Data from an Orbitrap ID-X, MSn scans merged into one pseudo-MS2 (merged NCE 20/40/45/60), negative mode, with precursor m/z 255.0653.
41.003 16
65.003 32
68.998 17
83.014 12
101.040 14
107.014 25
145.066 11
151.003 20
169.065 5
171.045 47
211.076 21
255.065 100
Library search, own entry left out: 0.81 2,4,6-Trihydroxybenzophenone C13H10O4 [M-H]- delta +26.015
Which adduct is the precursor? [M-H]-
Assigned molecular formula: C15H12O4
Fragment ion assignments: 211.076 C14H11O2-, 151.003 C7H3O4-, 107.014 C6H3O2-, 101.040 C8H5-
Assigned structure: O=C(C=Cc1ccccc1)c1c(O)cc(O)cc1O
Which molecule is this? Pinocembrin chalcone
